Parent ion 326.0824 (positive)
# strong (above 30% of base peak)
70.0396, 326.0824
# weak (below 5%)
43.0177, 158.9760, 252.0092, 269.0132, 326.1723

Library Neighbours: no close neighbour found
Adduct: [M+H]+
Candidate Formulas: C9H14F2N5O4P (-0.1 ppm), C12H20ClNO5S (+0.2 ppm), C15H17Cl2N3O (+0.8 ppm), C13H15F4NO2S (-2.6 ppm), C13H16ClN5OS (-4.0 ppm); 37 CHNOPSFCl formulas within 5 ppm
Formula: C15H17Cl2N3O
Fragments: 70.0396 C2H4N3+
Groups: alcohol, benzene ring, aryl chloride
Smiles: CC(C)(C)C(O)C(=Cc1ccc(Cl)cc1Cl)n1cncn1
Name: Diniconazole
Instrument: Orbitrap ID-X
Collision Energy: NCE 20
